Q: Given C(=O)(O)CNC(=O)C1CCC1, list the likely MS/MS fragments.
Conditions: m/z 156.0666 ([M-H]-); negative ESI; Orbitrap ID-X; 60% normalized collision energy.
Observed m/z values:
(41.998,22),(74.024,100),(84.045,51)
